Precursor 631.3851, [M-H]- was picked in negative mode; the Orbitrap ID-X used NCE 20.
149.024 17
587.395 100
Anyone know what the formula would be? C36H56O9. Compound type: Terpene glycosides. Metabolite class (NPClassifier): Terpenoids > Triterpenoids. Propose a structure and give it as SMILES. CC1CCC2(C(=O)O)CCC3(C(=O)O)C(=CCC4C5(C)CCC(OC6OC(C)C(O)C(O)C6O)C(C)(C)C5CCC43C)C2C1C. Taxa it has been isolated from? Tetraena coccinea, Uncaria tomentosa, Uncaria guianensis and 4 more.
